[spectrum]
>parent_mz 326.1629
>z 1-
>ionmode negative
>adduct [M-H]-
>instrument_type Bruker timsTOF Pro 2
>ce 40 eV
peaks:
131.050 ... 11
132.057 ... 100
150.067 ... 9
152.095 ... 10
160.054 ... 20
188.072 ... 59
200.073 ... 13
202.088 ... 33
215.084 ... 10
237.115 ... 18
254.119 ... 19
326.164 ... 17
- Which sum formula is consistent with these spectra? C17H21N5O2
- Proposed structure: COc1ccc(C(=O)N2CCCC(c3nnn[nH]3)C2)cc1C1CC1
